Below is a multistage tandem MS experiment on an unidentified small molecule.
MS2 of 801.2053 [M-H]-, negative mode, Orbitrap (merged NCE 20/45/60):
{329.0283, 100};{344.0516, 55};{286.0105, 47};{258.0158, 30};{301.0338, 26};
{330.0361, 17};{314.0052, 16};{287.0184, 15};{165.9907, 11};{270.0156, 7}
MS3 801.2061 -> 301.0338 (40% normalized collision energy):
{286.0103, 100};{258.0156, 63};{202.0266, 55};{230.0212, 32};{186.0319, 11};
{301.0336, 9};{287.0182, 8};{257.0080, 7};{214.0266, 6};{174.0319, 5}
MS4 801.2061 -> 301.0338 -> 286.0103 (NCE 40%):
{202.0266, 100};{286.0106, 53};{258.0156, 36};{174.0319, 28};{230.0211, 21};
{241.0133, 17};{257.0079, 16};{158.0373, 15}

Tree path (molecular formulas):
C34H41O22- -(C19H32O15)-> C15H9O7- -(CH3)-> C14H6O7-
{"formula": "C34H42O22", "smiles": "C1OC(OC2C(Oc3c(-c4ccc(O)c(OC)c4)oc4cc(O)c(OC)c(O)c4c3=O)OC(COC3OC(CO)C(O)C(O)C3O)C(O)C2O)C(O)C1(O)CO", "name": "3-O-[b-D-Apiofuranosyl-(1-2)-[b-D-glucopyranosyl-(", "reported_from": "Spinacia oleracea"}
